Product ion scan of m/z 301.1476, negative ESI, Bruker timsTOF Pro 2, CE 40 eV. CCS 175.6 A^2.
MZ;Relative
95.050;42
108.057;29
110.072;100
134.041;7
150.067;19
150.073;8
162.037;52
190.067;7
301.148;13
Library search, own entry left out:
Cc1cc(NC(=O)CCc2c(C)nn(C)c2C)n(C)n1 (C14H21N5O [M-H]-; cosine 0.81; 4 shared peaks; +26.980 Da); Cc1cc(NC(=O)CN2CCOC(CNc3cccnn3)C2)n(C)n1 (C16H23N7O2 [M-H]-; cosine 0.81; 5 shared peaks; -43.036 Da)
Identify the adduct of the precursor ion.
[M-H]-
Computed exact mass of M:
302.1543
Formula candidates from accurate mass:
C13H20F2N4O2 (-1.8 ppm), C16H19FN4O (+1.9 ppm), C19H18N4 (+5.7 ppm), C11H19F5N4 (+6.3 ppm); 24 CHNOPSFCl formulas within 10 ppm
Elemental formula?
C16H19FN4O
Note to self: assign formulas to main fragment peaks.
190.067 C11H9FNO-, 162.037 C9H5FNO-, 150.073 C9H9FN-, 150.067 C7H8N3O-, 134.041 C8H5FN-, 110.072 C5H8N3-, 108.057 C5H6N3-
SMILES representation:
c12ccc(F)cc1CCCN2CC(=O)Nc1cc(C)nn1C
